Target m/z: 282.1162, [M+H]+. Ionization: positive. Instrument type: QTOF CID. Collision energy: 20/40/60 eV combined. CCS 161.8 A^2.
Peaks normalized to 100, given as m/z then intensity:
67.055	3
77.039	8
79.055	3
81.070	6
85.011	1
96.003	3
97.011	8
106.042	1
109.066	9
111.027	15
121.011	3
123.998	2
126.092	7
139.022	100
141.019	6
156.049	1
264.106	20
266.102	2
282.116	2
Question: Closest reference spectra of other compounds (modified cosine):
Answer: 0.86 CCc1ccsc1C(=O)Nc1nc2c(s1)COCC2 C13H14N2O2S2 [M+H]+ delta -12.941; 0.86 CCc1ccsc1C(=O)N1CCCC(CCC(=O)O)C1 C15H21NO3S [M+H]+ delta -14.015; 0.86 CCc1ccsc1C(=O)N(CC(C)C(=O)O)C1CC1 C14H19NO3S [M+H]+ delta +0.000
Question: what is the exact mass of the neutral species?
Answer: 281.1086
Question: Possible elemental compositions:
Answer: C14H19NO3S (+1.3 ppm), C14H17ClFN3 (-2.1 ppm), C6H15F4N5O3 (-7.8 ppm); 21 CHNOPSFCl formulas within 10 ppm
Question: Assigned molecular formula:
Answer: C14H19NO3S
Question: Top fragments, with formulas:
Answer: 264.106 C14H18NO2S+; 139.022 C7H7OS+; 126.092 C7H12NO+; 111.027 C6H7S+; 109.066 C7H9O+; 97.011 C5H5S+; 81.070 C6H9+; 77.039 C6H5+
Question: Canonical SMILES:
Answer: CCc1ccsc1C(=O)NC1CCCCC1C(=O)O
